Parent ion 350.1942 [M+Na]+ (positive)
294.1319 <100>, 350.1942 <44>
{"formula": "C17H29NO5", "fragments": "294.1319 C13H21NNaO5+", "rdbe": "4", "smiles": "CC1CCC(C(=O)OC(C)(C)C)C(C)N1C(=O)C1COCCO1", "instrument": "Bruker timsTOF Pro 2", "collision_energy": "20/40/60 eV combined", "ccs": "195.3"}
